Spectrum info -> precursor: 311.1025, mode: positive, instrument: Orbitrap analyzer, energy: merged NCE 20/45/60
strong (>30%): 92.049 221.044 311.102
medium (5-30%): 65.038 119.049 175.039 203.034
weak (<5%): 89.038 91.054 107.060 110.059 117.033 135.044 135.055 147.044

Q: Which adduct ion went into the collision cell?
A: [M+H]+
Q: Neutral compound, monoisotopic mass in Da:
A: 310.0954
Q: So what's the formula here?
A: C17H14N2O4
Q: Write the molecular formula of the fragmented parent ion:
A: C17H15N2O4+
Q: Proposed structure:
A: COc1cccc2cc(C(=O)NCc3cccnc3)c(=O)oc12
